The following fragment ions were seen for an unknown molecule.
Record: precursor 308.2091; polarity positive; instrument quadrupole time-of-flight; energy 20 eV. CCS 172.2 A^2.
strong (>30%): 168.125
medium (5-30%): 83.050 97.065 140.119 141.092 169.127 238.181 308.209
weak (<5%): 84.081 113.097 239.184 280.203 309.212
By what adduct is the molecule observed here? [M+H]+
What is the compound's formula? C15H25N5O2
Please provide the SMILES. CC(C(=O)N1CCCCC1Cc1nn[nH]n1)C1CCOCC1
